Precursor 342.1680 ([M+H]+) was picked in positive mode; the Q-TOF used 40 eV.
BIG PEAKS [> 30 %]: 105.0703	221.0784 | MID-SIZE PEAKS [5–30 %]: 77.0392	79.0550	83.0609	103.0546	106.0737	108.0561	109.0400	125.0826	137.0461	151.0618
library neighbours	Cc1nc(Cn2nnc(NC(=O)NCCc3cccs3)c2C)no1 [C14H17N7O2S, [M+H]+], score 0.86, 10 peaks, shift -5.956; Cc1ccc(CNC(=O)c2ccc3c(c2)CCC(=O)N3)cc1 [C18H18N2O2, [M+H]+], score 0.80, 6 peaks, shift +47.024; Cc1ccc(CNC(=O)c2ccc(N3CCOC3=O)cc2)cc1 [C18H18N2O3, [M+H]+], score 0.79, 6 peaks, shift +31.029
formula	C16H19N7O2
fragments	221.0784 C8H9N6O2+; 151.0618 C6H7N4O+; 137.0461 C5H5N4O+; 105.0703 C8H9+; 103.0546 C8H7+; 79.0550 C6H7+; 77.0392 C6H5+
diagnostic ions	77.0392 = phenyl
groups	urea, benzene ring
name	3-{5-methyl-1-[(5-methyl-1,2,4-oxadiazol-3-yl)methyl]-1H-1,2,3-triazol-4-yl}-1-(1-phenylethyl)urea
smiles	Cc1nc(Cn2nnc(NC(=O)NC(C)c3ccccc3)c2C)no1
